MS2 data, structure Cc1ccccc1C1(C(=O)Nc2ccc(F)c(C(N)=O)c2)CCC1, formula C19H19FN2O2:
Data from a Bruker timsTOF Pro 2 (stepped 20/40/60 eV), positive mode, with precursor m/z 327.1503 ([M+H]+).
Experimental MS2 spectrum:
++ 5–30 %: 145.102	91.055	309.141 [C19H18FN2O+]	155.062 [C7H8FN2O+]	281.110 [C17H14FN2O+]	235.087 [C15H11N2O+]
+++ > 30 %: 327.151 [C19H20FN2O2+]	310.126 [C19H17FNO2+]	131.087	117.071	282.095 [C17H13FNO2+]	115.055
